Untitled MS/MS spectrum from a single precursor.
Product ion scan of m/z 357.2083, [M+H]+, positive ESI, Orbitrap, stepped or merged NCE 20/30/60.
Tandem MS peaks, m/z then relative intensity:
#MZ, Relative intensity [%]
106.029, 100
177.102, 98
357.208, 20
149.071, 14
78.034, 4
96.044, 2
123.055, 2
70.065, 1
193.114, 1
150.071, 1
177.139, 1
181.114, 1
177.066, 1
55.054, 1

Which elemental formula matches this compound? C20H25FN4O. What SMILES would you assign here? CC(CCN1CCN(c2ccc(F)cc2)CC1)NC(=O)c1cccnc1. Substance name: Niaprazine.
